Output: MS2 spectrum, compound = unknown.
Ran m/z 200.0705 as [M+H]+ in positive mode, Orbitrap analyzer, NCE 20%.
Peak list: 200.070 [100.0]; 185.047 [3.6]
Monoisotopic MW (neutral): 199.0633
What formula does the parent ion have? C12H10NO2+
Assign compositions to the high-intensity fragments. 185.047 C11H7NO2+
Propose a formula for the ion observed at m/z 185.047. C11H7NO2+
What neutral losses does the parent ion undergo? CH3 (a methyl radical) to 185.047
Elemental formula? C12H9NO2
Unsaturation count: 9
Class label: Quinolines and derivatives / Furanoquinolines
Moieties: methoxy; benzene ring; pyridine; furan
Annotated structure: COc1c2ccccc2nc2occc12
Compound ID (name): Dictamnine
